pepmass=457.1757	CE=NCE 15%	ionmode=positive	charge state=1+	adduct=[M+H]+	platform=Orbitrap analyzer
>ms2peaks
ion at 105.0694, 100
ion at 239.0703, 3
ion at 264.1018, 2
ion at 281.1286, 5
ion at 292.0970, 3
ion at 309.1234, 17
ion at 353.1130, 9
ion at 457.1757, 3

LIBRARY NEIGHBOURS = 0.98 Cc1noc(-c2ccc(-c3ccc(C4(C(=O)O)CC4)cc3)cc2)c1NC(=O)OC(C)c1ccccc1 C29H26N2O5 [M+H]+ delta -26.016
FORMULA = C27H24N2O5
CLASS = Biphenyls and derivatives
GROUPS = carboxylic acid, carbamate, benzene ring
SMILES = Cc1noc(-c2ccc(-c3ccc(CC(=O)O)cc3)cc2)c1NC(=O)OC(C)c1ccccc1
